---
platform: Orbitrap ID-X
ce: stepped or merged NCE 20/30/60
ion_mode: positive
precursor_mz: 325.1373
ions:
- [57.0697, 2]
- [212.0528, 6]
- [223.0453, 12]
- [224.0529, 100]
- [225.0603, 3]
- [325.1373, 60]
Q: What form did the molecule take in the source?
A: [M+H]+
Q: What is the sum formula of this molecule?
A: C19H20N2OS
Q: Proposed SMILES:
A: CCCCC(=O)NCc1ccc(-c2nc3ccccc3s2)cc1
